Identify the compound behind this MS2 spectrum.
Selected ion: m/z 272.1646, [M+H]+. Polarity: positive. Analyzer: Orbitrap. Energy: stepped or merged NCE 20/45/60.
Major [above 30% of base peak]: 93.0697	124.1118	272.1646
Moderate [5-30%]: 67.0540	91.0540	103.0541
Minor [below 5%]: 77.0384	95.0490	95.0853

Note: [M+H]+ assumed; M = 272.1646 - 1.0073 = 271.1573 Da.
Candidates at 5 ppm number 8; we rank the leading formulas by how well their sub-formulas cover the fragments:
C17H21NO2 +0.3 ppm, 100%
C10H21N7S -2.2 ppm, 97%
C14H22FNO3 -3.9 ppm, 95%
C12H22ClN5 +3.5 ppm, 92%
m/z 95.0490 is explained by C17H21NO2 as C6H7O+; no subformula of C10H21N7S matches it.
Record: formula C17H21NO2; mass accuracy +0.3 ppm; RDBE 8; chosen by fragment support.
Subformula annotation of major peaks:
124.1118 C8H14N+, loss of C9H8O2
103.0541 C8H7+, loss of C9H15NO2
93.0697 C7H9+, loss of C10H13NO2
91.0540 C7H7+, loss of C10H15NO2
67.0540 C5H7+, loss of C12H15NO2
Observed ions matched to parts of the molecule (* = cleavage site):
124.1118 *C1CC2CCC(C1)N2C
103.0541 *C(=C)c1ccccc1
Compound: Atropamine (Apoatropin). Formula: C17H21NO2. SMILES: c1cccc(C(=C)C(=O)OC2CC3CCC(C2)N3C)c1.
Because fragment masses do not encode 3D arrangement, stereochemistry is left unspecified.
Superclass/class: Alkaloids and derivatives > Tropane alkaloids
